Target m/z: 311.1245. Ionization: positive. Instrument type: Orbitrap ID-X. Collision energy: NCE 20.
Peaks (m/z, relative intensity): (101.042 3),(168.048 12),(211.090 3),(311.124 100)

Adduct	[M+H]+
Formula	C15H22N2OS2
Smiles	O=C(c1cccs1)N1CCCN(C2CCSCC2)CC1
